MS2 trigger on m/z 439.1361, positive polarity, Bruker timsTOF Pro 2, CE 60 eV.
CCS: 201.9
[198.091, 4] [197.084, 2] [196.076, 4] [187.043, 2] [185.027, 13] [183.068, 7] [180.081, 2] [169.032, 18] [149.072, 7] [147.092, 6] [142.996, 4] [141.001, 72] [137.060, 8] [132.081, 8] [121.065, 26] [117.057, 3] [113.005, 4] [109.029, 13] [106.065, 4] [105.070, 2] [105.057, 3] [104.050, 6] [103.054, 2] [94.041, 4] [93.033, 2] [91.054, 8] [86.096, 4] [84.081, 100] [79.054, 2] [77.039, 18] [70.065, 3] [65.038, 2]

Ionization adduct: [M+H]+. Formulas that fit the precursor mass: C20H26N2O5S2 (+1.2 ppm), C15H21F3N6O4S (-2.0 ppm), C20H27ClN4OS2 (-6.1 ppm), C19H26Cl2F6 (-6.3 ppm); 266 CHNOPSFCl formulas within 10 ppm. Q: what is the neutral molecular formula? C20H26N2O5S2. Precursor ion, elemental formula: C20H27N2O5S2+. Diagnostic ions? 84.081 = tetrahydropyridinium (piperidine type); 77.039 = phenyl. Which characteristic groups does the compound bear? aniline nitrogen, sulfonamide, benzene ring, piperidine. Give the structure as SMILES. CCOc1ccc(S(=O)(=O)Nc2cc(S(=O)(=O)N3CCCCC3)ccc2C)cc1.
